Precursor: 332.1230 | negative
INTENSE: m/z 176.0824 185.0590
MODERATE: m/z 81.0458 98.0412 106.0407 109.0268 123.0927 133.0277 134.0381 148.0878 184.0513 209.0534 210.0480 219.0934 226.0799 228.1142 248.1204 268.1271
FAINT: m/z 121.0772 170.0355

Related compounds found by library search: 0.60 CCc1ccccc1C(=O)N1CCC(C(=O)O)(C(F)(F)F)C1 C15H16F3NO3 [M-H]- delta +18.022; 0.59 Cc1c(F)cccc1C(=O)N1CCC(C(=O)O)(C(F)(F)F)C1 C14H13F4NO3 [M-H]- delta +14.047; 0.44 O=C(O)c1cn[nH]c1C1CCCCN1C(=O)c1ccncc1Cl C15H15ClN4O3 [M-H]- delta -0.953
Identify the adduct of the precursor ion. [M-H]-
Give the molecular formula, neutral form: C14H18F3N3O3
Ion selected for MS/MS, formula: C14H17F3N3O3-
Identify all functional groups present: carboxylic acid, amide, pyrrolidine, pyrazole, trifluoromethyl
Write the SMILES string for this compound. Cc1c(C(=O)N2CCC(C(=O)O)(C(F)(F)F)C2)cnn1C(C)C
Chemical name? 1-[5-methyl-1-(propan-2-yl)-1H-pyrazole-4-carbonyl]-3-(trifluoromethyl)pyrrolidine-3-carboxylic acid
Instrument: Bruker timsTOF Pro 2
CE: 40 eV
CCS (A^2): 174.8
